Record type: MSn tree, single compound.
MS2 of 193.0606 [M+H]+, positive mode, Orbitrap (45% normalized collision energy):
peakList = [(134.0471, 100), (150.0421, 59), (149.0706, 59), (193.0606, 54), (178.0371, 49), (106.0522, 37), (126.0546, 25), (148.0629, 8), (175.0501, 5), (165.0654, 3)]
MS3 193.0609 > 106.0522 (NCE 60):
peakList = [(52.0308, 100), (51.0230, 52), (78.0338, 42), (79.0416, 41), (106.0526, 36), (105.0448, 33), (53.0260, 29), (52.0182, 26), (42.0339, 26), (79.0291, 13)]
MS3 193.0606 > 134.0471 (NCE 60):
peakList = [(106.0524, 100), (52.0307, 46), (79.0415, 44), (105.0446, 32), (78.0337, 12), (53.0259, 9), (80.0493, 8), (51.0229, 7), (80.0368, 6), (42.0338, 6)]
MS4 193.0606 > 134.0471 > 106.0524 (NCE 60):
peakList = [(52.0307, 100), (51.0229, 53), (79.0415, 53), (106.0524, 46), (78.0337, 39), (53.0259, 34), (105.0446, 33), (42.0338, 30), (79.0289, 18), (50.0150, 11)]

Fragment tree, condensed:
C9H9N2O3+ -(C3H3O3)-> C6H6N2+
C9H9N2O3+ -(C2H3O2)-> C7H6N2O+ -(CO)-> C6H6N2+
Q: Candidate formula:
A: C9H8N2O3
Q: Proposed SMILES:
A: COc1ccn2c(C(=O)O)cnc2c1
Q: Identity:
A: 7-METHOXYIMIDAZO[1,2-A]PYRIDINE-3-CARBOXYLIC ACID
